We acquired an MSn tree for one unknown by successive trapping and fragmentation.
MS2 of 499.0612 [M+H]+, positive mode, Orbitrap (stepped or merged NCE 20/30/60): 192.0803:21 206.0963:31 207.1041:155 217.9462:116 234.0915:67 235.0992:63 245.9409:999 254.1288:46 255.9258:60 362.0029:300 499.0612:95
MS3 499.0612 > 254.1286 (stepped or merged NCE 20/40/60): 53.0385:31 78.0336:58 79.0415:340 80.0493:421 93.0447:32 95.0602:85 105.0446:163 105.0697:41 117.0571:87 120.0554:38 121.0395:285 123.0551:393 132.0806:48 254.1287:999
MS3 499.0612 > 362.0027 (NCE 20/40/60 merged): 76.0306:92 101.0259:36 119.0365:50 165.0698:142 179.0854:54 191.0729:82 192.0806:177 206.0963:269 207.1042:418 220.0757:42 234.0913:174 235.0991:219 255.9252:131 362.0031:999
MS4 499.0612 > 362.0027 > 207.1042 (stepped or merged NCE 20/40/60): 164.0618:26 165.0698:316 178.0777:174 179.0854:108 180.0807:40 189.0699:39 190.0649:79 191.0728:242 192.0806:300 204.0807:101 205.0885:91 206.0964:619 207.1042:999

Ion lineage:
C22H20IN4O2+ -(C7H4INO)-> C15H16N3O+
C22H20IN4O2+ -(C6H7N3O)-> C16H13INO+ -(CIO)-> C15H13N+
{"formula": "C22H19IN4O2", "smiles": "Cc1ccc(C2Nc3ccc(I)cc3C(=O)N2NC(=O)c2ccncc2)c(C)c1"}
